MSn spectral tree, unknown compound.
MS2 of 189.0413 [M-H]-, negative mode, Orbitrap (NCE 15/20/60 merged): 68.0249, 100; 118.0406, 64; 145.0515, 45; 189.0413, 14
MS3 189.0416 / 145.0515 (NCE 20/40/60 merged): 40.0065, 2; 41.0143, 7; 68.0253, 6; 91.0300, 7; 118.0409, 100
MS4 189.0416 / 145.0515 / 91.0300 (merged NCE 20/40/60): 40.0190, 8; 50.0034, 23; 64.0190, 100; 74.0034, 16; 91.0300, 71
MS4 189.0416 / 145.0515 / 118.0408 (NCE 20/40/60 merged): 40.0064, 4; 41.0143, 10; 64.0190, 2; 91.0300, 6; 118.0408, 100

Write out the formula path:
C8H5N4O2-, minus CO2 gives C7H5N4-, minus C2H2N2 gives C5H3N2-
C8H5N4O2-, minus CO2 gives C7H5N4-, minus CHN gives C6H4N3-
{"formula": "C8H6N4O2", "smiles": "O=C(O)c1ccnc(-n2cncn2)c1"}
